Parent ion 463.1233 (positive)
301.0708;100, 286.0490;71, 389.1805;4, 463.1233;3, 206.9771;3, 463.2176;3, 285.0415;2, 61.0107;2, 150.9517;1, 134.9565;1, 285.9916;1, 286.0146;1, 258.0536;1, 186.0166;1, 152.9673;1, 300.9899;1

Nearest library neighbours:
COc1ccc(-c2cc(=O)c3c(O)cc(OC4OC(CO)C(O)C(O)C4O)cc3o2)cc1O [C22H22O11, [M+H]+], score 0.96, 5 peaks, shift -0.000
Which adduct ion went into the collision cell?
[M+H]+
How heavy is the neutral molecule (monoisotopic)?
462.1162
So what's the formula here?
C22H22O11
Which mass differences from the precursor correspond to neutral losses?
C6H10O5 (an anhydrohexose) to 301.0708
State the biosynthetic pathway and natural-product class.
Shikimates and Phenylpropanoids / Isoflavonoids
Which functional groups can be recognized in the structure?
phenol; alcohol; methoxy; glycoside; benzene ring
Substance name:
Tectoridin
Structural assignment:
COc1c(OC2OC(CO)C(O)C(O)C2O)cc2occ(-c3ccc(O)cc3)c(=O)c2c1O
Which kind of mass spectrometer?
Orbitrap ID-X
Which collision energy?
NCE 15/20/60 merged
